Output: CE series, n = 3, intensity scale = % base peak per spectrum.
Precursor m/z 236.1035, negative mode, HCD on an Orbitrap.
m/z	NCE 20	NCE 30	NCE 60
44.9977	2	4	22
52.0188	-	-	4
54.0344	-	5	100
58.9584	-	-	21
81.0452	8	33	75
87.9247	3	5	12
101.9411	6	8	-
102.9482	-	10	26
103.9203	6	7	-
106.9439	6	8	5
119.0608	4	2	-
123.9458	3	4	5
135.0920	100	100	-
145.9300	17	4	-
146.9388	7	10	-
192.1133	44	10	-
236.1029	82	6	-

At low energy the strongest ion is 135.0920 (C8H11N2-), but at high energy 54.0344 (C3H4N-) outgrows it.
adduct	[M-H]-
formula	C11H15N3O3
smiles	CN1C(=O)CCC(C(=O)O)C1c1ccnn1C
